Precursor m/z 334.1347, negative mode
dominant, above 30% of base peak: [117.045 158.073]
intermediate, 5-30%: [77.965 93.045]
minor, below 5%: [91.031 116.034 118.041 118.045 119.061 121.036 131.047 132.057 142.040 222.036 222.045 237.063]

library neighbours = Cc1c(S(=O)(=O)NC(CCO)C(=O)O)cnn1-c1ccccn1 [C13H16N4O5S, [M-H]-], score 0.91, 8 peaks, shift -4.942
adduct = [M-H]-
candidate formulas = C23H17N3 (-0.8 ppm), C15H21N5O2S (+1.1 ppm), C20H18FN3O (-4.2 ppm), C16H22N3O3P (+6.3 ppm), C11H21N5O7 (-6.3 ppm); 46 CHNOPSFCl formulas within 10 ppm
formula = C15H21N5O2S
name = N-(2,2-dimethylpyrrolidin-3-yl)-5-methyl-1-(pyridin-2-yl)-1H-pyrazole-4-sulfonamide
smiles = Cc1c(S(=O)(=O)NC2CCNC2(C)C)cnn1-c1ccccn1
instrument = Bruker timsTOF Pro 2
collision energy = 60 eV
ccs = 181.8
